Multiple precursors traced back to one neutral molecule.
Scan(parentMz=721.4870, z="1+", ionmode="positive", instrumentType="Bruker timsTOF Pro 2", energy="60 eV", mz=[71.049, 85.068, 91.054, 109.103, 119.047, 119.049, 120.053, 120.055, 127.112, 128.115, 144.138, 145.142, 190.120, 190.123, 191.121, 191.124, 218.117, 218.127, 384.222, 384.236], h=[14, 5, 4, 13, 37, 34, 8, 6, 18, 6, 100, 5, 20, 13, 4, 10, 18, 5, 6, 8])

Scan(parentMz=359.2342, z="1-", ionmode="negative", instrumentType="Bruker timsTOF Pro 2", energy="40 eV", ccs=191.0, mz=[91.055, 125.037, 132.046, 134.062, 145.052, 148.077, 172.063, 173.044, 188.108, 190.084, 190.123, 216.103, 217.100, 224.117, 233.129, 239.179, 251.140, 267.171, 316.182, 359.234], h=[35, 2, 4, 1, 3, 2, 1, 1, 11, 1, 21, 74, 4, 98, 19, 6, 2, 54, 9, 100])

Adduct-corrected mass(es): 360.2399 from 721.4870 as [2M+H]+; 360.2415 from 359.2342 as [M-H]-.
Formula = C21H32N2O3
Fragments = from the [M-H]- precursor, 267.171 C14H23N2O3-; 224.117 C11H16N2O3-; 216.103 C13H14NO2-; 190.123 C12H16NO-; 91.055 C7H7-
Name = 3-methyl-2-[(2-methylphenyl)formamido]-N-[4-(oxolan-2-yl)butan-2-yl]butanamide
Smiles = Cc1ccccc1C(=O)NC(C(=O)NC(C)CCC1CCCO1)C(C)C
